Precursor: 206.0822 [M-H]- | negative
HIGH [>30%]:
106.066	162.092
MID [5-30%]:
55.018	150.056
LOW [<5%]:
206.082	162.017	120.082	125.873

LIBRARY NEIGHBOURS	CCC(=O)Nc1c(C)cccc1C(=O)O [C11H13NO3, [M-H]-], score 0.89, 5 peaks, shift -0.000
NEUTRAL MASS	207.0895
FORMULA	C11H13NO3
GROUPS	carboxylic acid, amide, benzene ring
SMILES	CCC(=O)Nc1ccc(C)cc1C(=O)O
INSTRUMENT	Orbitrap ID-X
COLLISION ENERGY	NCE 30%
